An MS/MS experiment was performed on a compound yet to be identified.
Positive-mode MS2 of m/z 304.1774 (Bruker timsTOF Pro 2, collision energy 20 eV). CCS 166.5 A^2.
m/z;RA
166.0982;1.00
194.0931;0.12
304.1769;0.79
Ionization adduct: [M+H]+
Anyone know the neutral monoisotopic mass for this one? 303.1695
Formula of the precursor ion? C15H22N5O2+
Major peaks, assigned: 194.0931 C9H12N3O2+; 166.0982 C8H12N3O+
Fragment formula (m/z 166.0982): C8H12N3O+
Single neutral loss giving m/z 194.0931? C6H10N2
MolecularFormula: C15H21N5O2
Unsaturation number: 8
Functional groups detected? amide; nitrile
Any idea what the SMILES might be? N#CCCN(C(=O)Cn1nc2n(c1=O)CCCCC2)C1CC1
Which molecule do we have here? N-(2-cyanoethyl)-N-cyclopropyl-2-{3-oxo-2H,3H,5H,6H,7H,8H,9H-[1,2,4]triazolo[4,3-a]azepin-2-yl}acetamide
